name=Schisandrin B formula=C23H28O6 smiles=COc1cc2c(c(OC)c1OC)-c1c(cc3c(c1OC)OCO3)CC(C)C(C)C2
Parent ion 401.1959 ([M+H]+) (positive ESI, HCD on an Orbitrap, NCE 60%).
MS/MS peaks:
intense: m/z 285.076,227.070,269.081,242.094
moderate: m/z 199.075,255.065,243.065,257.081,241.086,300.100,299.092,239.071,270.089,271.060,256.073,215.070
